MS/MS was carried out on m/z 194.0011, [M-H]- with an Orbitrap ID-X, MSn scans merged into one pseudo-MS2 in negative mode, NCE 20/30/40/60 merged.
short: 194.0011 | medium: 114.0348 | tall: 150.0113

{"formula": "C9H6ClNO2", "fragments": "150.0113 C8H5ClN-, 114.0348 C8H4N-", "neutral_losses": "CO2 (carbon dioxide) to 150.0113", "name": "6-Chloroindole-2-carboxylic acid", "smiles": "O=C(O)c1cc2ccc(Cl)cc2[nH]1"}
